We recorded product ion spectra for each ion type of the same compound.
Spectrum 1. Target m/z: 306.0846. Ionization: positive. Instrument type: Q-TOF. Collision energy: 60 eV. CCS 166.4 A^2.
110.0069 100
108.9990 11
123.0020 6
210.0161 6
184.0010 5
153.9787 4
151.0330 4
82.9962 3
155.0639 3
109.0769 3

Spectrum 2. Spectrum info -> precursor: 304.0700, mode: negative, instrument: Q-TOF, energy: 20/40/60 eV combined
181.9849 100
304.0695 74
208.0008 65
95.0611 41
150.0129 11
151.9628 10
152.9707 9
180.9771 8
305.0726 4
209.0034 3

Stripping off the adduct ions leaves 305.0773 from 306.0846 as [M+H]+, 305.0773 from 304.0700 as [M-H]-.
Formula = C13H15N5S2
Fragments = from the [M+H]+ precursor, 210.0161 C8H8N3S2+, 184.0010 C6H6N3S2+, 155.0639 C7H11N2S+, 109.0769 C6H9N2+, 82.9962 C4H3S+
Smiles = Cc1cc(C)n(CCSc2nnc(-c3cccs3)[nH]2)n1
